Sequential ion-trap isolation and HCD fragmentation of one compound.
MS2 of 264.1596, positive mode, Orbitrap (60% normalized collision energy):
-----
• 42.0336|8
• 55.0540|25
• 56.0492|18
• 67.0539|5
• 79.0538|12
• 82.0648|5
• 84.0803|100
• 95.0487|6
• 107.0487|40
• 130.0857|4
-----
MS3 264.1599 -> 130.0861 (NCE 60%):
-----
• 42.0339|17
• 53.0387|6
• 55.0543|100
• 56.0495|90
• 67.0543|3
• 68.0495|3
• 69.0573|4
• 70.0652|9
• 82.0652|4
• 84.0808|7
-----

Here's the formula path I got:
C15H22NO3+ -(C9H10O)-> C6H12NO2+
1. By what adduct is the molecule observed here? [M+H]+
2. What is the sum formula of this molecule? C15H21NO3
3. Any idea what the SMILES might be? CCOC(=O)CN1Cc2ccccc2OC(C)(C)C1
4. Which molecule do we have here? ethyl 2-(2,2-dimethyl-2,3,4,5-tetrahydro-1,4-benzoxazepin-4-yl)acetate
